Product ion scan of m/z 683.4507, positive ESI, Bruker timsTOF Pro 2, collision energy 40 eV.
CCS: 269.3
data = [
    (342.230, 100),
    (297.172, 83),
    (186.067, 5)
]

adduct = [2M+H]+
formula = C19H27N5O
fragments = 342.230 C19H28N5O+, 297.172 C17H21N4O+, 186.067 C10H8N3O+
groups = amide; tertiary amine; benzene ring; piperidine
smiles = CCC1(N(C)C)CCN(C(=O)Cc2ccc(-n3cnnc3)cc2)CC1
name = 1-[4-(dimethylamino)-4-ethylpiperidin-1-yl]-2-[4-(4H-1,2,4-triazol-4-yl)phenyl]ethan-1-one
